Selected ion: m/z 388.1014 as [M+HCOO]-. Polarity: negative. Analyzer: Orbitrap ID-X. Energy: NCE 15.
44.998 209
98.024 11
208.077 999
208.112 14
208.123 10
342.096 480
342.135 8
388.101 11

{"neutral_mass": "343.1042", "candidate_formulas": "C7H18F4N5O4P (-0.2 ppm), C13H21Cl2F2N3O (+0.7 ppm), C12H26NO4PS2 (-2.6 ppm), C19H18FNO2S (-3.0 ppm), C13H17F4NO5 (-3.2 ppm); 39 CHNOPSFCl formulas within 5 ppm", "formula": "C19H18FNO2S", "precursor_ion": "C20H19FNO4S-", "fragments": "342.096 C19H17FNO2S-", "neutral_losses": "CH2O2 (formic acid from the adduct) to 342.096", "smiles": "s1c(C(C)(O)CNC(=O)Cc2ccc(F)cc2)cc2ccccc12", "name": "N-[2-(1-benzothiophen-2-yl)-2-hydroxypropyl]-2-(4-fluorophenyl)acetamide"}
